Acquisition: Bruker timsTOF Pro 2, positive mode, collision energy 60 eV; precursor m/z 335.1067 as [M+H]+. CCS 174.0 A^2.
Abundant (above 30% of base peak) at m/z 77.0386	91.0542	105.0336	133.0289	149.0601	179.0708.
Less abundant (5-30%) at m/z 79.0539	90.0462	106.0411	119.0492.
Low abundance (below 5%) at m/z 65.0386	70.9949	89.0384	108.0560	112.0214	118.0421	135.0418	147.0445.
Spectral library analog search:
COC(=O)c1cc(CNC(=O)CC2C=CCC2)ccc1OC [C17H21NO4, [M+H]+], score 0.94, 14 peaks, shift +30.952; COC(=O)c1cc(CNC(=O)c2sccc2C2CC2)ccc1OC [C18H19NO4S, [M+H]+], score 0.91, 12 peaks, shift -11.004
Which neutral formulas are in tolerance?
C16H18N2O4S (+2.1 ppm), C13H17ClF2N4O2 (-4.1 ppm), C10H19N6O3PS (+5.2 ppm), C15H21F2O2PS (+7.9 ppm); 88 CHNOPSFCl formulas within 10 ppm
What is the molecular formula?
C16H18N2O4S
Give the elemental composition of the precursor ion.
C16H19N2O4S+
Annotated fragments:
179.0708 C10H11O3+; 133.0289 C8H5O2+; 105.0336 C7H5O+; 91.0542 C7H7+; 77.0386 C6H5+
Give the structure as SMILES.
c1(CNC(=O)Cc2csc(C)n2)ccc(OC)c(C(=O)OC)c1
State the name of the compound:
methyl 2-methoxy-5-{[2-(2-methyl-1,3-thiazol-4-yl)acetamido]methyl}benzoate
